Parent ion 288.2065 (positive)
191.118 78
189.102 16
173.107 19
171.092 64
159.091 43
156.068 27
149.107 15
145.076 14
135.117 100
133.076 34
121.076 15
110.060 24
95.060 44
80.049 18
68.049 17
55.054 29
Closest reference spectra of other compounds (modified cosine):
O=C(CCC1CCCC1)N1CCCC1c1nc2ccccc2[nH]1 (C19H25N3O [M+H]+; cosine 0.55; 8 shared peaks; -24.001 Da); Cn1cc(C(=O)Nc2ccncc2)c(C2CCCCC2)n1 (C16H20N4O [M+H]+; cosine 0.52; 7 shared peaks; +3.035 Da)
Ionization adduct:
[M+H]+
Formula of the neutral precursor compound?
C17H25N3O
Annotated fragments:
191.118 C11H15N2O+; 171.092 C11H11N2+; 159.091 C10H11N2+; 135.117 C10H15+; 95.060 C5H7N2+
Sum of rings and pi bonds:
7
Chemical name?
(4R,6S)-8-(cyclopentylmethyl)-2,8,14-triazatricyclo[8.4.0.0,2,6]tetradeca-1(14),10,12-trien-4-ol
Structure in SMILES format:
OC1CC2CN(CC3CCCC3)Cc3cccnc3N2C1
MS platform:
Orbitrap ID-X
Collision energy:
60% (normalized)
